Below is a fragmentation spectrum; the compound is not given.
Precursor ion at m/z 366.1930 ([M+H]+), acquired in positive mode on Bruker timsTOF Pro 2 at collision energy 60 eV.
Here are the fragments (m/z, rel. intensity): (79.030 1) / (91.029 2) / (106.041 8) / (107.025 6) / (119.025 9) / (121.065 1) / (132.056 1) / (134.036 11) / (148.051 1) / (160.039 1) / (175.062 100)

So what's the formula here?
C20H23N5O2
What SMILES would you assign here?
COc1cccc(CC2CCCN2C(=O)Nc2ccc3nc(C)nn3c2)c1
